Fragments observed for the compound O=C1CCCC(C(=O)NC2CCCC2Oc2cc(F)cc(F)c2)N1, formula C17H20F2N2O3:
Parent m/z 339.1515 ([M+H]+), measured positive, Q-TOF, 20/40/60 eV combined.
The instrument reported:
| m/z | rel. int. | ion |
|---|---|---|
| 84.082 | 30 | C5H10N+ |
| 98.061 | 36 | C5H8NO+ |
| 143.031 | 2 | C7H5F2O+ |
| 143.083 | 3 | C6H11N2O2+ |
| 209.129 | 4 |  |
| 214.105 | 39 | C11H14F2NO+ |
| 339.152 | 100 | C17H21F2N2O3+ |
